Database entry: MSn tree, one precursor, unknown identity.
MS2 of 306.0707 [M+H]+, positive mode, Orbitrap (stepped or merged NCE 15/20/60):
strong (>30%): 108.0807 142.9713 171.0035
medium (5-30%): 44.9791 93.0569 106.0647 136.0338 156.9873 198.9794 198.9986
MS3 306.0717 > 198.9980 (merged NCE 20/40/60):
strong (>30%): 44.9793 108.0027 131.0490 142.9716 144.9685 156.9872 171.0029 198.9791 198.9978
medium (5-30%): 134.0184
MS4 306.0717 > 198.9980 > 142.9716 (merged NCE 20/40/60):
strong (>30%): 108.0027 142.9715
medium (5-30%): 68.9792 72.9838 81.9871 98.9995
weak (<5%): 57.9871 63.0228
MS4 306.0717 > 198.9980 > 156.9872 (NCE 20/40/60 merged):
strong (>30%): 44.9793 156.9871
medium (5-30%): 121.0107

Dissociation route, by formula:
C16H17ClNOS+ -(C7H9N)-> C9H8ClOS+ -(C3H4O)-> C6H4ClS+
C16H17ClNOS+ -(C7H9N)-> C9H8ClOS+ -(C2H2O)-> C7H6ClS+
Anyone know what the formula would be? C16H16ClNOS. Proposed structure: Cc1ccc(NC(=O)CCSc2ccc(Cl)cc2)cc1.
